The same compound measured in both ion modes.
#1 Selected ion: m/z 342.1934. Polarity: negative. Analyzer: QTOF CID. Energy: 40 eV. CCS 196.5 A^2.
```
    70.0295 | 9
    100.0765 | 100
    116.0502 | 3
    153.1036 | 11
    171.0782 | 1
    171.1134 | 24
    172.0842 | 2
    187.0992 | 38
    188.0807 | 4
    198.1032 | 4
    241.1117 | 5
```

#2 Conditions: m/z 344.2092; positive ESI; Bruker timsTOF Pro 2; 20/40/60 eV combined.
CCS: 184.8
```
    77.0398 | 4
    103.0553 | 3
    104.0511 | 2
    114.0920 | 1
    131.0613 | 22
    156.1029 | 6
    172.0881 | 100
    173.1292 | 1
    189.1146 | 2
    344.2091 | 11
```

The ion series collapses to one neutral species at 343.2007 from 342.1934 as [M-H]-; 343.2019 from 344.2092 as [M+H]+.
formula	C18H25N5O2
fragments	from the [M-H]- precursor, 187.0992 C10H11N4-, 171.1134 C8H15N2O2-, 153.1036 C8H13N2O-, 100.0765 C5H10NO-, 70.0295 C3H4NO-
smiles	Cc1nc(C(NC(=O)CCNC(=O)C(C)(C)C)c2ccccc2)n[nH]1
